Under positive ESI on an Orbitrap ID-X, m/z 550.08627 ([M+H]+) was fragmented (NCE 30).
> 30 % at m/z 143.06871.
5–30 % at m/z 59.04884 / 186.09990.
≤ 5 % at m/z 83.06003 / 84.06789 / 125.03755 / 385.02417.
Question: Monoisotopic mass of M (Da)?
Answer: 549.0784
Question: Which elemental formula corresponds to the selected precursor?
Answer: C21H23ClF2N3O8S+
Question: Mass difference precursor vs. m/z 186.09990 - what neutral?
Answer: C13H9ClF2NO5S
Question: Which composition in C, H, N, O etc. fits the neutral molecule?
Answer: C21H22ClF2N3O8S
Question: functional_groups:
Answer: amide, methoxy, sulfonamide, carbamate, benzene ring, piperazine, aryl fluoride
Question: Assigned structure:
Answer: COCCOC(=O)N1CCN(S(=O)(=O)c2cc(F)c(Oc3ccc(Cl)cc3)c(F)c2)C(C(=O)NO)C1
